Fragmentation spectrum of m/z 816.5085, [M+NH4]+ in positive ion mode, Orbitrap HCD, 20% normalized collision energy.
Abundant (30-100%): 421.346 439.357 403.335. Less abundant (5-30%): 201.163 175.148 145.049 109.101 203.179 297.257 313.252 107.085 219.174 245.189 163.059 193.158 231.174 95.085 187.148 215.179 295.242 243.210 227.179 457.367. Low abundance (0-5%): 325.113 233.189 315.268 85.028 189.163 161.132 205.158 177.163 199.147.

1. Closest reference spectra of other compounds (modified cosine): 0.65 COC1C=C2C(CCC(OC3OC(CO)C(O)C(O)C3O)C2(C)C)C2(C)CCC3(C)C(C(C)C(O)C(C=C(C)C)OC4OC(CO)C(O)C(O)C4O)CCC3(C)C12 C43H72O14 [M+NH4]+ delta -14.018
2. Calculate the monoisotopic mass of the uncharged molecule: 798.4766
3. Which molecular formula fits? C42H70O14
4. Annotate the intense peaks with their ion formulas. 439.357 C30H47O2+, 421.346 C30H45O+, 403.335 C30H43+, 201.163 C15H21+, 175.148 C13H19+
5. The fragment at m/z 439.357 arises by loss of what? C12H27NO12
6. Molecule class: Steroids and steroid derivatives / Steroidal glycosides
7. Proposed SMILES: CC(=CCCC(CO)C1CCC2(C)C3CCC4C(C)(C)C(OC5OC(CO)C(O)C(O)C5O)CC(O)C45CC35CCC12C)COC1OC(CO)C(O)C(O)C1O
